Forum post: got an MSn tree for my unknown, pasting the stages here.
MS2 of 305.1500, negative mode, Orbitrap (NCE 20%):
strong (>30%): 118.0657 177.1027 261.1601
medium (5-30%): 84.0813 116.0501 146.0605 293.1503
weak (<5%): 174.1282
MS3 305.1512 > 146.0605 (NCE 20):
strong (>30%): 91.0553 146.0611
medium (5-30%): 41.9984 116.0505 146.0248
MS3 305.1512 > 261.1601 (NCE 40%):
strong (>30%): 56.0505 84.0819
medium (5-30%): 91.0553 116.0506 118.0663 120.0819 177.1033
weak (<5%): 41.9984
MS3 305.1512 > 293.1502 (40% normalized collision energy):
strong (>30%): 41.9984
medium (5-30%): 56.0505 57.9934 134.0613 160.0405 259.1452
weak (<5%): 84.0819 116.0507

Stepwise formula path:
C16H21N2O4- -(C7H13NO3)-> C9H8NO-
C16H21N2O4- -(CO2)-> C15H21N2O2-
C16H21N2O4- -(C)-> C15H21N2O4-
1. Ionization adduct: [M-H]-
2. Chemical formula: C16H22N2O4
3. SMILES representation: c1ccc(C)cc1C(NC(=O)N(C)C1CCOCC1)C(=O)O
